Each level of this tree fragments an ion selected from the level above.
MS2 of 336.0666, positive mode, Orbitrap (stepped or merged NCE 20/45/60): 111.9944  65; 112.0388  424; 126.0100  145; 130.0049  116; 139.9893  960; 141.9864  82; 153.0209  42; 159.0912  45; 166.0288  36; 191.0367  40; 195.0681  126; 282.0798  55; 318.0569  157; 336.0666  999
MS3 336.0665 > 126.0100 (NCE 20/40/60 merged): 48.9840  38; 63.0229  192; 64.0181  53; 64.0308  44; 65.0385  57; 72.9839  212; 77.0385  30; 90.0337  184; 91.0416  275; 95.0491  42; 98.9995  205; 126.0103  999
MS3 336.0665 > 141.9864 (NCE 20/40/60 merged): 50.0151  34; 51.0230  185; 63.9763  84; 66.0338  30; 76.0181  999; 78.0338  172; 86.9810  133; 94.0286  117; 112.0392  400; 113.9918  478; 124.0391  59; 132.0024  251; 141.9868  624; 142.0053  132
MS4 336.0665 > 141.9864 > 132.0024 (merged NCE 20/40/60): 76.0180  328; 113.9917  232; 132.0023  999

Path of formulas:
C16H16Cl2N3O+ -(C10H11ClN2O)-> C6H5ClN+
Which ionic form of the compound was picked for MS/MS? [M+H]+
MolecularFormula: C16H15Cl2N3O
Connectivity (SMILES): O=C(Nc1cccc(Cl)c1N1CCCC1)c1cccnc1Cl
